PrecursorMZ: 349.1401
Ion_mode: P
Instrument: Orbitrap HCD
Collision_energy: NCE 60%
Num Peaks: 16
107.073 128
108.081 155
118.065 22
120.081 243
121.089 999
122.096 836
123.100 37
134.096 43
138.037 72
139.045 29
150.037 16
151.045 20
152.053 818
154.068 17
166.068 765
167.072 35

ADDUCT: [M+H]+
NEUTRAL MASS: 348.1330
PRECURSOR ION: C18H25N2OS2+
FRAGMENTS: 166.068 C9H12NS+, 152.053 C8H10NS+, 138.037 C7H8NS+, 122.096 C8H12N+, 121.089 C8H11N+, 120.081 C8H10N+, 108.081 C7H10N+, 107.073 C7H9N+
FORMULA: C18H24N2OS2
RDBE: 8
GROUPS: aniline nitrogen; thioether; benzene ring
SMILES: CN(C)c1ccc(SCOCSc2ccc(N(C)C)cc2)cc1
NAME: 4-{[({[4-(dimethylamino)phenyl]sulfanyl}methoxy)methyl]sulfanyl}-N,N-dimethylaniline
